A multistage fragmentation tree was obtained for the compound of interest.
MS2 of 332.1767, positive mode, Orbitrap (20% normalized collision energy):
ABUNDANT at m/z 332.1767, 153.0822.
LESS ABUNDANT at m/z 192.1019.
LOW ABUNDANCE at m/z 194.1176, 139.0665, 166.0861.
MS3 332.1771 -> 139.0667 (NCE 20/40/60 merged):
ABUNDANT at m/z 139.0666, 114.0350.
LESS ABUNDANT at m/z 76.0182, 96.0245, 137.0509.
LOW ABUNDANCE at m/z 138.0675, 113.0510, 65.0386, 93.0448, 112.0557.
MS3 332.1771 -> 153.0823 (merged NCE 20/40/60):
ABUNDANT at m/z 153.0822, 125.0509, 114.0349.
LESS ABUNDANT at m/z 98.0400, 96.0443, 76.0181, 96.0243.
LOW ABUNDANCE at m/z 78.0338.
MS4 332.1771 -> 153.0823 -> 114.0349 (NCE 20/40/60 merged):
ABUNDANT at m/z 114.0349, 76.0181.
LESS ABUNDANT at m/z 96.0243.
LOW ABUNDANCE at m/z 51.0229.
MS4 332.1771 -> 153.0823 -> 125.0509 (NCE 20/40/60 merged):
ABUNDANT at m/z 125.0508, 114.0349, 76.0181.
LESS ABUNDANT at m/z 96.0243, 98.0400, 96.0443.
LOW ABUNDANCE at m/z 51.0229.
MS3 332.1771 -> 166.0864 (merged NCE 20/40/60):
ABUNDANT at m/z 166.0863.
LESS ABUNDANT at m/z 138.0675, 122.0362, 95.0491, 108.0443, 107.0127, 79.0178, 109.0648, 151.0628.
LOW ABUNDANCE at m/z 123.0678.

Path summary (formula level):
C18H23FN3O2+ -(C11H15NO2)-> C7H8FN2+
C18H23FN3O2+ -(C10H13NO2)-> C8H10FN2+ -(C2H4)-> C6H6FN2+
C18H23FN3O2+ -(C9H11FN2)-> C9H12NO2+
1. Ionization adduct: [M+H]+
2. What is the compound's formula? C18H22FN3O2
3. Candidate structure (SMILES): C1CCN(c2cccc(F)n2)CCN1c1cc(OC)cc(OC)c1
